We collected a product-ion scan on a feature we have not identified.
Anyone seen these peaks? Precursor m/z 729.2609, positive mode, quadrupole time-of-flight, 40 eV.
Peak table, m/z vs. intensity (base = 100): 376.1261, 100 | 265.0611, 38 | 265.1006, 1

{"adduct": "[2M+Na]+", "formula": "C19H19N3O4", "smiles": "c1ccc(NC(=O)c2ccccn2)cc1C(=O)N1CCCCC1C(=O)O"}
